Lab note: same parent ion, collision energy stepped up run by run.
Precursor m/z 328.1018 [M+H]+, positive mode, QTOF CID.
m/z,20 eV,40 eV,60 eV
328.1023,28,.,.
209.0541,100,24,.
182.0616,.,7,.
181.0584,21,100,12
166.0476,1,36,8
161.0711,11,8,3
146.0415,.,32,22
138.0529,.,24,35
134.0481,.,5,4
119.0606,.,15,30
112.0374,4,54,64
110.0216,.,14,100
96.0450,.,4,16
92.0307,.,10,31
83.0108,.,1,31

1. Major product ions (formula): 166.0476 C6H7F3NO+; 146.0415 C6H6F2NO+; 138.0529 C5H7F3N+; 112.0374 C3H5F3N+; 110.0216 C3H3F3N+; 92.0307 C3H4F2N+; 83.0108 C2H2F3+
2. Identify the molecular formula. C13H12F3N5O2
3. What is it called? 1-[2-oxo-1-(2,2,2-trifluoroethyl)pyrrolidin-3-yl]-4-phenyl-4,5-dihydro-1H-1,2,3,4-tetrazol-5-one
4. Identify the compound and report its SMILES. O=C1C(n2nnn(-c3ccccc3)c2=O)CCN1CC(F)(F)F
